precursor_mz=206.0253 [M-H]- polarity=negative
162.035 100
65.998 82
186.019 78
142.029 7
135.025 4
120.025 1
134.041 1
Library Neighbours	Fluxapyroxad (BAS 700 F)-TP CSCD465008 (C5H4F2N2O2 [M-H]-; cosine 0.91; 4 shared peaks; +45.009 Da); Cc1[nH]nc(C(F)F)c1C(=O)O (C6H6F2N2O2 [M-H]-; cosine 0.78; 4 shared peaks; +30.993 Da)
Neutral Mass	207.0332
Formula	C10H6FNO3
Precursor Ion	C10H5FNO3-
Fragments	186.019 C10H4NO3-; 162.035 C9H5FNO-; 65.998 C3NO-
Neutral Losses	FH (hydrogen fluoride) to 186.019, CO2 (carbon dioxide) to 162.035
Smiles	O=C(O)c1cnoc1-c1ccccc1F
Instrument	Orbitrap ID-X
Collision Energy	15% (normalized)
